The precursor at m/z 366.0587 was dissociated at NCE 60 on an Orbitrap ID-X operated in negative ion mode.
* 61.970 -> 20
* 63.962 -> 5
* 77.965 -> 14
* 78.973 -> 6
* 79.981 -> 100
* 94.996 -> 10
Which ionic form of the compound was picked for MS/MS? [M-H]-
Candidate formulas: C15H17N3O4S2 (-0.2 ppm), C10H17F4N3O3S2 (+3.4 ppm), C13H22NO5PS2 (-4.7 ppm); 69 CHNOPSFCl formulas within 5 ppm
Proposed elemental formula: C15H17N3O4S2
Going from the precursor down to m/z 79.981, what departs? C15H14N2O2S
Any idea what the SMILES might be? CCNC(=O)c1ccc(NC(=O)Cc2ccc(S(N)(=O)=O)s2)cc1
